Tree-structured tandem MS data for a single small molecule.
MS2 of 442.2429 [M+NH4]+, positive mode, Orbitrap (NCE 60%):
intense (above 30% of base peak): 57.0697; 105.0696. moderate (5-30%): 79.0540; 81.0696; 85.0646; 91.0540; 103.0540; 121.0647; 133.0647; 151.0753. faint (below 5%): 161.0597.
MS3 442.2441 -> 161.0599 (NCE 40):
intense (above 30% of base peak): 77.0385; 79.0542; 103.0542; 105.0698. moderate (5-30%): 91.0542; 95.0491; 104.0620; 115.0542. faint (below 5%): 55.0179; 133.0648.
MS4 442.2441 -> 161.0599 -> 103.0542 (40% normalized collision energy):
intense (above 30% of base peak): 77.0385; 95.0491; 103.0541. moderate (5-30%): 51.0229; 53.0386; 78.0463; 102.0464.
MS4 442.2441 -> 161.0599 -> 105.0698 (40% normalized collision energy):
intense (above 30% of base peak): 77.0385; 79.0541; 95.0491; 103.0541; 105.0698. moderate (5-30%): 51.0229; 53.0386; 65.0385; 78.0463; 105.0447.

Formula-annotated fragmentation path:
C22H36NO8+ -(C12H27NO6)-> C10H9O2+ -(C2H2O2)-> C8H7+
C22H36NO8+ -(C12H27NO6)-> C10H9O2+ -(C2O2)-> C8H9+
- Suggest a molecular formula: C22H32O8
- Any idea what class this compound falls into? Prenol lipids / Monoterpenoids
- NP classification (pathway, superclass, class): Terpenoids > Monoterpenoids
- Assigned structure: CC(=O)OC1CC2C(COC(=O)CC(C)C)=COC(OC(=O)CC(C)C)C2C12CO2
- Name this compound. Didrovaltrate
- Genus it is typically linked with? Valeriana
